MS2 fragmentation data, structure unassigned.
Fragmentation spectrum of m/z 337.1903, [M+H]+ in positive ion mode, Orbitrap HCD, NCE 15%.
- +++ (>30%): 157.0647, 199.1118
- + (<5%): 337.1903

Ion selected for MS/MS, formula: C21H25N2O2+
Top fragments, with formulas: 199.1118 C14H15O+, 157.0647 C11H9O+
Neutral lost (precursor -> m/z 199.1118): C7H10N2O
Candidate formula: C21H24N2O2
RDBE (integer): 11
Candidate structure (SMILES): CC(C)Oc1ccc2ccccc2c1CNCCOc1ccccn1
